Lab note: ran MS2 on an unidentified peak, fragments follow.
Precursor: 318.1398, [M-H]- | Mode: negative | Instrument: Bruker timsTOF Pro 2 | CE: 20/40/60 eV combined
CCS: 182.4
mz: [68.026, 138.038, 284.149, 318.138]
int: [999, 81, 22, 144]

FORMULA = C15H21N5OS
GROUPS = amide; thiazole
SMILES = CC(NC(=O)CCCn1cncn1)c1nc2c(s1)CCCC2
